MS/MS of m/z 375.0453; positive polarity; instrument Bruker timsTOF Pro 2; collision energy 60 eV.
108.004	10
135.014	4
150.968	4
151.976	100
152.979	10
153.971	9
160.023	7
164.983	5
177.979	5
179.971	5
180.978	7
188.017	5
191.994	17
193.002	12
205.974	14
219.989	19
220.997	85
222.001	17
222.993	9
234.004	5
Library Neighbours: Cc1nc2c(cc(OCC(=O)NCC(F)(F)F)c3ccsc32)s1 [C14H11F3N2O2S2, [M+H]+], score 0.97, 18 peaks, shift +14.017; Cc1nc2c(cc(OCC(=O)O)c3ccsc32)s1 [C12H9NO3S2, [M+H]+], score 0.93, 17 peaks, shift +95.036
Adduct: [M+H]+
Formula: C15H13F3N2O2S2
Fragments: 234.004 C11H8NOS2+; 219.989 C10H6NOS2+
Groups: amide, benzene ring, thiophene, thiazole, trifluoromethyl
Smiles: Cc1nc2c(cc(OCC(=O)N(C)CC(F)(F)F)c3ccsc32)s1
